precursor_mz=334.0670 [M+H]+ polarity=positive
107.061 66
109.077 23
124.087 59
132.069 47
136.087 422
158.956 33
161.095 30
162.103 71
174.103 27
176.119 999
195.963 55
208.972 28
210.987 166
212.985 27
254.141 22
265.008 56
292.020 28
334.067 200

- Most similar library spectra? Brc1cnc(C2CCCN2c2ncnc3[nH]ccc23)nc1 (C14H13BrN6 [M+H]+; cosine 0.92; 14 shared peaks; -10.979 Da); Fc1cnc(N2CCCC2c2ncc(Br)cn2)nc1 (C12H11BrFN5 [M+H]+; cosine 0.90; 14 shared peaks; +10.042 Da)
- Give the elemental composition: C14H16BrN5
- Assign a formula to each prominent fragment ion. 210.987 C8H8BrN2+, 195.963 C7H5BrN2+, 176.119 C10H14N3+, 162.103 C9H12N3+, 136.087 C7H10N3+, 132.069 C8H8N2+, 124.087 C6H10N3+, 107.061 C6H7N2+
- Proposed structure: Cc1cc(C)nc(N2CCCC2c2ncc(Br)cn2)n1
- Instrument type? Bruker timsTOF Pro 2
- Energy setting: 40 eV
- CCS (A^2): 167.2
